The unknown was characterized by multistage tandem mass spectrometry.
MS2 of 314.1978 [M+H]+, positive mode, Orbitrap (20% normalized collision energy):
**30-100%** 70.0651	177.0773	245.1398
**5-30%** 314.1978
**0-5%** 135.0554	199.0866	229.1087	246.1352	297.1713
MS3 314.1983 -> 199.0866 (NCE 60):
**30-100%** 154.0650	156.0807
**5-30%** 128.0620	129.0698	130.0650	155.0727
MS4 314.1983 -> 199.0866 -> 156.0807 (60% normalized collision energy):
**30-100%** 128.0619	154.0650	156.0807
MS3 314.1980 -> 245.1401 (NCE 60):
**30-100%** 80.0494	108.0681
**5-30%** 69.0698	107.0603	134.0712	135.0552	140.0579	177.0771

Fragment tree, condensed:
C17H24N5O+ -(C4H7N)-> C13H17N4O+
Elemental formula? C17H23N5O
Name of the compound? 4-[3-(1-aminocyclobutyl)-1,2,4-oxadiazol-5-yl]-N-cyclopentyl-N-methylpyridin-2-amine
Annotated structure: CN(c1cc(-c2nc(C3(N)CCC3)no2)ccn1)C1CCCC1
